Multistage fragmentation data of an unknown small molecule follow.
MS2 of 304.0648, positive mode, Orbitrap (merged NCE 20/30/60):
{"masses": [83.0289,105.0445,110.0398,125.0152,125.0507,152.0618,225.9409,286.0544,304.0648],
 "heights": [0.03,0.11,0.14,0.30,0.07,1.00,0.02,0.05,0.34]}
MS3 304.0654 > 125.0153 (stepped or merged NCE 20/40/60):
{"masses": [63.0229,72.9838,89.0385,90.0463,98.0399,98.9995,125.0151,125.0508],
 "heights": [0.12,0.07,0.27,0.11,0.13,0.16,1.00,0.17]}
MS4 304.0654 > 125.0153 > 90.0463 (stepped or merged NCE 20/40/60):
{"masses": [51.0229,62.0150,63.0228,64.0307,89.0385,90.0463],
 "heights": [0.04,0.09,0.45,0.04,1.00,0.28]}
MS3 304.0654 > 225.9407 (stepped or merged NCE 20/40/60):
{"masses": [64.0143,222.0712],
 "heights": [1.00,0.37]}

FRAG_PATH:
C15H12ClFN3O+ -(C8H6FN3O)-> C7H6Cl+ -(Cl)-> C7H6+
- Precursor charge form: [M+H]+
- Composition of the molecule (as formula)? C15H11ClFN3O
- Candidate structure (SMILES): O=C(Cc1cccc(Cl)c1)Nc1n[nH]c2cccc(F)c12
- Compound: EDJ-MED-c8e7a002-13
